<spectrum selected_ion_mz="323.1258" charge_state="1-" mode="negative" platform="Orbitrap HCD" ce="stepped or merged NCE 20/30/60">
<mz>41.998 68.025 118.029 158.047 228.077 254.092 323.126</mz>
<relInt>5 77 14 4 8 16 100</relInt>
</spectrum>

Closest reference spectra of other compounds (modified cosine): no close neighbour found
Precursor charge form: [M-H]-
Best-fit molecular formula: C16H16N6O2
Main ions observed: 254.092 C14H12N3O2-, 228.077 C12H10N3O2-, 68.025 C2H2N3-
Which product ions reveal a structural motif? 41.998 = cyanate
Which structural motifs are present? amide, methoxy, benzene ring, pyrazole
Assigned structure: COc1ccccc1-c1cc(C(=O)N2CC(n3nccn3)C2)[nH]n1
